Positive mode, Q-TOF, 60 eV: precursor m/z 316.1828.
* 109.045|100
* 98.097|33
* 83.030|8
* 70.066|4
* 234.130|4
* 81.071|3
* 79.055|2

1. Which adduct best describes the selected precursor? [M+H]+
2. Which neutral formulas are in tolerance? C16H27FNO2P (-2.6 ppm), C18H22FN3O (+2.6 ppm), C17H27ClFNO (-3.2 ppm), C13H28F2NO3P (-6.2 ppm), C12H27ClFN3O3 (+9.6 ppm); 22 CHNOPSFCl formulas within 10 ppm
3. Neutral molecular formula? C18H22FN3O
4. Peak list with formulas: 109.045 C7H6F+, 98.097 C6H12N+, 70.066 C4H8N+
5. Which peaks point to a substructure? 109.045 = fluorobenzyl
6. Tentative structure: c1c(C)cnn1CC1CCCCN1C(=O)Cc1cccc(F)c1
